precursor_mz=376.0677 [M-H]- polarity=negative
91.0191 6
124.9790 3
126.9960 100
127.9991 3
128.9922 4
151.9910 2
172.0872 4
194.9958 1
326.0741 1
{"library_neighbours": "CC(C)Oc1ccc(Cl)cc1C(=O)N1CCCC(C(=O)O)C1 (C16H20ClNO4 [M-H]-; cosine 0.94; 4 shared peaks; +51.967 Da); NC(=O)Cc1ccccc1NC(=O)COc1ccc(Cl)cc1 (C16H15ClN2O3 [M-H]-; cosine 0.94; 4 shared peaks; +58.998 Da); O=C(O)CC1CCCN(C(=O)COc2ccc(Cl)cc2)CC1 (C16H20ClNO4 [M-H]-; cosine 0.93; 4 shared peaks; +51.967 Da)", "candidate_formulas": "C18H14ClF2N3O2 (+1.9 ppm), C13H19F4NO3S2 (+1.9 ppm), C20H13FN3O2P (+5.4 ppm), C10H11F3N9O2P (+6.5 ppm); 143 CHNOPSFCl formulas within 10 ppm", "formula": "C18H14ClF2N3O2", "fragments": "172.0872 C10H10N3-; 126.9960 C6H4ClO-; 91.0191 C6H3O-", "smiles": "Cc1cn(-c2ccccc2)nc1NC(=O)c1cc(Cl)ccc1OC(F)F", "instrument": "Bruker timsTOF Pro 2", "collision_energy": "60 eV", "ccs": "187.8"}
